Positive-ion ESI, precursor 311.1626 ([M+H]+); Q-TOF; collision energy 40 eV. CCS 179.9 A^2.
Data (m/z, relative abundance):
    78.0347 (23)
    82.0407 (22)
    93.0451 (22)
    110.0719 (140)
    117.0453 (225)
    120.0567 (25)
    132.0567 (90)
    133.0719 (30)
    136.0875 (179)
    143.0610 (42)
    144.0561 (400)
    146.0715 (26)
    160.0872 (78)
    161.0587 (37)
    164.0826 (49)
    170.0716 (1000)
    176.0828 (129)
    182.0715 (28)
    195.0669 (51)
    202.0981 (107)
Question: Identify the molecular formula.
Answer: C16H18N6O
Question: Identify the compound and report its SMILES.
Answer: C1(c2nc(C3CC3)n[nH]2)CC(OC)CN1c1ccc(C#N)nc1
